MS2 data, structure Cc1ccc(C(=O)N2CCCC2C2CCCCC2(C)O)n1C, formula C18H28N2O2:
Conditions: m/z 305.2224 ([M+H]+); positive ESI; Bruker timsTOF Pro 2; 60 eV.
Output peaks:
WEAK | 93.0579 [C6H7N+]
MEDIUM | 94.0658 [C6H8N+]	67.0548 [C5H7+]	77.0388 [C6H5+]
STRONG | 122.0609 [C7H8NO+]
